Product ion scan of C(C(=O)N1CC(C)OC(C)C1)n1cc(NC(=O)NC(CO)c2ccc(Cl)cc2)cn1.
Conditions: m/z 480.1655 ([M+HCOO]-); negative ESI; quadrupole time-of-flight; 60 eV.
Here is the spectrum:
111.0008  100; 122.0359  67; 166.0258  57; 120.0203  33; 92.0253  27; 138.0119  25; 152.0266  24; 107.0127  23; 148.0151  16; 81.0340  14; 95.0246  13; 94.0407  6
